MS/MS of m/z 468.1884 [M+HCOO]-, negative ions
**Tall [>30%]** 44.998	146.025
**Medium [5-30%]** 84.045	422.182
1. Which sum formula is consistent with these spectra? C22H25N5O4
2. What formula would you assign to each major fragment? 422.182 C22H24N5O4-, 146.025 C8H4NO2-, 84.045 C4H6NO-
3. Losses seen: CH2O2 (formic acid from the adduct) to 422.182
4. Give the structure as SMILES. O=C1c2ccccc2C(=O)N1CCCC(=O)NCC1CC(=O)N(C)C1c1nccn1C
5. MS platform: Orbitrap ID-X
6. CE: NCE 15/20/60 merged
